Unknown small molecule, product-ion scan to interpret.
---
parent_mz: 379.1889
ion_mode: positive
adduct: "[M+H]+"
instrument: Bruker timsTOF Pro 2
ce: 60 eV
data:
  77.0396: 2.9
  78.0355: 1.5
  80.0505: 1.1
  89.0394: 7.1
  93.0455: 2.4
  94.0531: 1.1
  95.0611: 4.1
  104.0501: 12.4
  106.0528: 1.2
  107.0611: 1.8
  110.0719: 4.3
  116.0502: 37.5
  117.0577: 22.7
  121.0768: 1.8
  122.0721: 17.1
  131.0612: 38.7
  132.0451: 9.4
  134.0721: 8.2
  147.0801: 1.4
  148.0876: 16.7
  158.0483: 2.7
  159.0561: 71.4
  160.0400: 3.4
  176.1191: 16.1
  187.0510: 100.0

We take [M+H]+, so the intact neutral weighs 379.1889 - 1.0073 = 378.1816 Da.
80 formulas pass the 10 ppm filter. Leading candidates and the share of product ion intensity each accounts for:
C17H23FN6O3 +0.1 ppm, 99%
C18H27N4O3P -1.2 ppm, 99%
C20H22N6O2 +3.2 ppm, 98%
Tied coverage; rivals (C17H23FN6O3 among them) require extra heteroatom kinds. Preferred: C20H22N6O2, +3.2 ppm, RDBE 13.
So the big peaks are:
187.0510 C10H7N2O2+, loss of C10H16N4
159.0561 C9H7N2O+, loss of C11H16N4O
131.0612 C8H7N2+, loss of C12H16N4O2
117.0577 C8H7N+, loss of C12H16N5O2
116.0502 C8H6N+, loss of C12H17N5O2
Fragment-to-structure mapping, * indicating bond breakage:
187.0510 *C(=O)c1ccc(-n2cc[nH]c2=O)cc1
159.0561 *c1ccc(-n2cc[nH]c2=O)cc1
Candidate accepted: Cc1ccc(N2CCCC(NC(=O)c3ccc(-n4cc[nH]c4=O)cc3)C2)nn1, C20H22N6O2.
